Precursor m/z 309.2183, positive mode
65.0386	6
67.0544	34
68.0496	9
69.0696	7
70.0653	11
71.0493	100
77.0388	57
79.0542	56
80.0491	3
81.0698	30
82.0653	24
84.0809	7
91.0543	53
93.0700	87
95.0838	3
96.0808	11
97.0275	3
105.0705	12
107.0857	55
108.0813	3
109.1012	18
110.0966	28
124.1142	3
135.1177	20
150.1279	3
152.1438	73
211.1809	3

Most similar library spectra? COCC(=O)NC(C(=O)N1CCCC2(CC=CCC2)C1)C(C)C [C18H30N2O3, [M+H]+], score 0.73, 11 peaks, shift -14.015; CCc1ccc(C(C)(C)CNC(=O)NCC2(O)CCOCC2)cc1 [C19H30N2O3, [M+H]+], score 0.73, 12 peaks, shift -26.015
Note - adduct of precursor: [M+H]+
Predicted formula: C17H28N2O3
Structural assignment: CC(=O)NC(C)CC1CC2CCC(C1)N2C(=O)C1CCCO1
Instrument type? Bruker timsTOF Pro 2
Which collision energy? 60 eV
CCS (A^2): 170.1
